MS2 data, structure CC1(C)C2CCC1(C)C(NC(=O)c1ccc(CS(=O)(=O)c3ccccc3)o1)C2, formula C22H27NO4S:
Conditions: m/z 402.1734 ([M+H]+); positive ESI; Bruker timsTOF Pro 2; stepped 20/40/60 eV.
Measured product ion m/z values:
ABUNDANT (>30%):
81.0706 [C6H9+],124.0400 [C6H6NO2+],137.1330 [C10H17+],260.1656 [C16H22NO2+],266.0490 [C12H12NO4S+],402.1748 [C22H28NO4S+]
LESS ABUNDANT (5-30%):
81.0339 [C5H5O+],95.0861 [C7H11+]
Ion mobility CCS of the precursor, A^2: 210.0
